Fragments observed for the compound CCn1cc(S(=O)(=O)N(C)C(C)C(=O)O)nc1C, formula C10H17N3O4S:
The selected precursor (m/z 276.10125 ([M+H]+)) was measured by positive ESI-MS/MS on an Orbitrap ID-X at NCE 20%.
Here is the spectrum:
mz,intensity
58.06510,6
191.04848,20
230.09584,100
276.10132,32
